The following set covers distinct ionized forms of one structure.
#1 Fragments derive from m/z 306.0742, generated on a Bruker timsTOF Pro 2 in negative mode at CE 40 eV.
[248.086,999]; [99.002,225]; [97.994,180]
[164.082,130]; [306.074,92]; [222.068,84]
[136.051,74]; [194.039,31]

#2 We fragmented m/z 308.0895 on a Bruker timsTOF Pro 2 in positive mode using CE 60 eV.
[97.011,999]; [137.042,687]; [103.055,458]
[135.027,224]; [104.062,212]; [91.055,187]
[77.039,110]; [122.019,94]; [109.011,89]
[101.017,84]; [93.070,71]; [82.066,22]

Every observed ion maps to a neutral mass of 307.0815 from 306.0742 as [M-H]-, 307.0822 from 308.0895 as [M+H]+.
Q: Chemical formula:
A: C14H17N3OS2
Q: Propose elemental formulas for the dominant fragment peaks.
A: from the [M-H]- precursor, 194.039 C8H8N3OS-, 99.002 C3H3N2S-, 97.994 C3H2N2S-
Q: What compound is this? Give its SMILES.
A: N(C(=O)C(C)N1CCCC1c1ccsc1)c1nccs1
